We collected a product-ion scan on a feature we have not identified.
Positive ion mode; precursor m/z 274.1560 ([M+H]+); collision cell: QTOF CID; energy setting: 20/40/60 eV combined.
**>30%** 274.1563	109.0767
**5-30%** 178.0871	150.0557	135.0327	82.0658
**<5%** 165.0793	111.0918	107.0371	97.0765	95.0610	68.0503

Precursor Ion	C15H20N3O2+
Fragments	178.0871 C10H12NO2+; 150.0557 C8H8NO2+; 135.0327 C7H5NO2+; 109.0767 C6H9N2+; 97.0765 C5H9N2+
Formula	C15H19N3O2
Groups	methoxy; aniline nitrogen; benzene ring; pyrazole
Name	4-[(1,3-dimethyl-1H-pyrazol-4-yl)methyl]-6-methoxy-3,4-dihydro-2H-1,4-benzoxazine
Smiles	COc1ccc2c(c1)N(Cc1cn(C)nc1C)CCO2
